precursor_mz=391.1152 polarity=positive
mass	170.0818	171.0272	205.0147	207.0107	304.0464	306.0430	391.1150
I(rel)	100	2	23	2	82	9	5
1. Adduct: [M+H]+
2. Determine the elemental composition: C19H22N2O3S2
3. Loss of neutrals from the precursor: C4H9NO (morpholine) to 304.0464
4. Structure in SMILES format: O=C(CCC(=O)N1CCc2sccc2C1c1cccs1)N1CCOCC1
5. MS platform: Bruker timsTOF Pro 2
6. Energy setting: 20 eV
7. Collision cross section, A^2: 194.0
